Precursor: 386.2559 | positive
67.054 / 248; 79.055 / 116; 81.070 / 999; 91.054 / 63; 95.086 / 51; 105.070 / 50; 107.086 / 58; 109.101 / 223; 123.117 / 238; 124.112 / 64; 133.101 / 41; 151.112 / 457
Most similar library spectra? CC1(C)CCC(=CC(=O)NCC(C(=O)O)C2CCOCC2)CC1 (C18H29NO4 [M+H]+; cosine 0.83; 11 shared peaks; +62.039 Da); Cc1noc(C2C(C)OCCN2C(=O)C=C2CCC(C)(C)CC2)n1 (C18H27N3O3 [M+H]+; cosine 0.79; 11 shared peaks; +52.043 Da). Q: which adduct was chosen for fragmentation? [M+H]+. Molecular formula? C21H31N5O2. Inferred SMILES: O=C(NC1(C2CCN(C(=O)C3(C4CCCCC4)CC3)CC2)CC1)c1c[nH]nn1. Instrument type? Bruker timsTOF Pro 2. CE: 40 eV. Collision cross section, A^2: 196.5.
